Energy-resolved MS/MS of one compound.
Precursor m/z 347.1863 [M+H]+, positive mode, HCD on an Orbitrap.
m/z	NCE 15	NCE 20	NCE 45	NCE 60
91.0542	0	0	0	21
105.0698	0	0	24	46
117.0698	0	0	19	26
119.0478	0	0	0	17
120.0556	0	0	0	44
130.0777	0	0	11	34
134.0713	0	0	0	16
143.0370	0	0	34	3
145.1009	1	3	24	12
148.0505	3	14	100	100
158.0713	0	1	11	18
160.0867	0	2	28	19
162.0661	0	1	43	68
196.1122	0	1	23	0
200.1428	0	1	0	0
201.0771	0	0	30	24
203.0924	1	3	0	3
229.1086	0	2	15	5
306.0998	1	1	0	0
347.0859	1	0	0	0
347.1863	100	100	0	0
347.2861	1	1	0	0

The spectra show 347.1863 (C21H23N4O+) as the strongest signal at low energy, with 148.0505 (C7H6N3O+) taking its place at high energy.
- Base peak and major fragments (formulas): 229.1086 C12H13N4O+; 201.0771 C10H9N4O+; 196.1122 C14H14N+; 148.0505 C7H6N3O+; 145.1009 C11H13+; 130.0777 C10H10+; 120.0556 C6H6N3+; 119.0478 C6H5N3+
- Anyone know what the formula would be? C21H22N4O
- Which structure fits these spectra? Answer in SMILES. Cc1ccccc1C1CC(N(C(=O)c2cnc3nccn3c2)C2CC2)C1
